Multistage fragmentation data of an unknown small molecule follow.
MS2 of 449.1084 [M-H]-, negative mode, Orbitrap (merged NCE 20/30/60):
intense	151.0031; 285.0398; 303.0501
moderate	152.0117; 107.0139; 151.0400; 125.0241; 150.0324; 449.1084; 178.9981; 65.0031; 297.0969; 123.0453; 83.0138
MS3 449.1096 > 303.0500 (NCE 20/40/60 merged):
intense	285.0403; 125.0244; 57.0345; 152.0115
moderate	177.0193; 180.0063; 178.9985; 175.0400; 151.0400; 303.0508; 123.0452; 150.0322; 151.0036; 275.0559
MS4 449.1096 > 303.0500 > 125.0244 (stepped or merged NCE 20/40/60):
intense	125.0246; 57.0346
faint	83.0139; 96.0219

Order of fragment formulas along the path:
C21H21O11- -(C6H10O4)-> C15H11O7- -(C9H6O4)-> C6H5O3-
Formula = C21H22O11
Smiles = C1(c2ccc(O)c(O)c2)Oc2cc(O)cc(O)c2C(=O)C1OC1OC(C)C(O)C(O)C1O
Reported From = Smilax glabra, Vitis vinifera, Hypericum perforatum, among others
